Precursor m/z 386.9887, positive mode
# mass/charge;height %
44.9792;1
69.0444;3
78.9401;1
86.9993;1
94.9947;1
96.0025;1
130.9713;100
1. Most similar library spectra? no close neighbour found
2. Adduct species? [M+H]+
3. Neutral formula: C16H13Cl3N2OS
4. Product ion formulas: 130.9713 C5H4ClS+, 69.0444 C3H5N2+
5. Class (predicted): Benzene and substituted derivatives / Benzylethers
6. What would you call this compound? Tioconazole
7. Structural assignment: Clc1ccc(C(Cn2ccnc2)OCc2ccsc2Cl)c(Cl)c1
8. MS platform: Orbitrap ID-X
9. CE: 60% (normalized)
